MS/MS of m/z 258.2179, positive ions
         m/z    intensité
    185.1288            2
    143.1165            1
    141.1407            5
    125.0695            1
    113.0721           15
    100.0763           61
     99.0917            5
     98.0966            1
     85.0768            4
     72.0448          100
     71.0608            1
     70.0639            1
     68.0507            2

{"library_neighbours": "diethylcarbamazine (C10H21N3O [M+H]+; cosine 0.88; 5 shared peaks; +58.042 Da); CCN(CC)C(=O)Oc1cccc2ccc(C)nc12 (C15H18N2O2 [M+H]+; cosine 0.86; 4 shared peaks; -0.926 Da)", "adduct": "[M+H]+", "candidate_formulas": "C13H27N3O2 (+1.2 ppm)", "formula": "C13H27N3O2", "fragments": "141.1407 C8H17N2+, 113.0721 C5H9N2O+, 100.0763 C5H10NO+, 99.0917 C5H11N2+, 85.0768 C4H9N2+, 72.0448 C3H6NO+", "rdbe": "2", "smiles": "CCC(CO)N1CCN(C(=O)N(CC)CC)CC1", "instrument": "Bruker timsTOF Pro 2", "collision_energy": "40 eV", "ccs": "159.1"}
